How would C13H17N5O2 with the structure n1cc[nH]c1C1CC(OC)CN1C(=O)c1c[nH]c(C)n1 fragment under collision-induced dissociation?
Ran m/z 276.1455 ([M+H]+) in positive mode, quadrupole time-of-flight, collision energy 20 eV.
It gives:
strong (>30%): 119.0608 [C7H7N2+] 276.1459 [C13H18N5O2+]
medium (5-30%): 109.0397 [C5H5N2O+] 126.0665 [C5H8N3O+] 168.1137 [C8H14N3O+] 182.0929 [C8H12N3O2+] 244.1193 [C12H14N5O+]
CCS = 163.6
